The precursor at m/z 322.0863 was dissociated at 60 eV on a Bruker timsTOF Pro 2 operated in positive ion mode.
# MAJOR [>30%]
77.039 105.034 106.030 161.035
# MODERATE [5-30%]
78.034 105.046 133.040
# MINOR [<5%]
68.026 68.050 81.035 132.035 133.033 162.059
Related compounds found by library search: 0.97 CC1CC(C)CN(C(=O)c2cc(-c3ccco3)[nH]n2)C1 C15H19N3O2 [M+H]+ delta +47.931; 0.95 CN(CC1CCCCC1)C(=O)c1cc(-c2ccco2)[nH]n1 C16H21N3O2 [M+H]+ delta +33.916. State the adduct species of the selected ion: [M+H]+. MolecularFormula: C14H15N3O4S. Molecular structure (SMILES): O=C(c1cc(-c2ccco2)[nH]n1)N1CC2CCS(=O)(=O)C2C1.
